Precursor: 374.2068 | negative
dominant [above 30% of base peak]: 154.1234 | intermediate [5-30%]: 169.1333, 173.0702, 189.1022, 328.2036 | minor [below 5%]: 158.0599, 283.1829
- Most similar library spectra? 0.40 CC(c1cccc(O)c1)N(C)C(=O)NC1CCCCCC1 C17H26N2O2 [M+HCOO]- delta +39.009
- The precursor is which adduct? [M+HCOO]-
- What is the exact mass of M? 329.2103
- Formula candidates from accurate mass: C17H26F3N3 (+2.2 ppm), C16H31ClF3N (-3.4 ppm), C9H25F2N9O2 (-4.0 ppm), C19H27N3O2 (-5.3 ppm), C9H28ClN9O2 (+9.6 ppm); 17 CHNOPSFCl formulas within 10 ppm
- Give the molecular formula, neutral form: C19H27N3O2
- Best-matching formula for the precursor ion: C20H28N3O4-
- Structural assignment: NC(=O)C1Cc2ccccc2CN1CC(=O)NCC1CCCCC1
- Which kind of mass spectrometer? Bruker timsTOF Pro 2
- Energy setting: 40 eV
- Collision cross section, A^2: 193.8
